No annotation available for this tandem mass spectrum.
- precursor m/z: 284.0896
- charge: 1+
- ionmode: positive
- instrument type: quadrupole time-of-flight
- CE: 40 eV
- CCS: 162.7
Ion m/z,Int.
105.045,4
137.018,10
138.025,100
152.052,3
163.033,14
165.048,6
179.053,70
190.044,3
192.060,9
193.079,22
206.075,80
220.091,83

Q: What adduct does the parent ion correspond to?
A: [M+H]+
Q: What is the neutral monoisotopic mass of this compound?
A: 283.0813
Q: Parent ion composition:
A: C12H18N3OS2+
Q: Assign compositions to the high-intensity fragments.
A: 220.091 C11H14N3S+; 206.075 C10H12N3S+; 163.033 C8H7N2S+
Q: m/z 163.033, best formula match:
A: C8H7N2S+
Q: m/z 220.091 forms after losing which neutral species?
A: CH4OS
Q: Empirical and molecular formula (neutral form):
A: C12H17N3OS2
Q: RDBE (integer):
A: 6
Q: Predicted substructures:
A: aniline nitrogen, thiophene, pyrimidine
Q: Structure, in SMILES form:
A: Cc1nc(NCC(C)S(C)=O)c2c(C)csc2n1
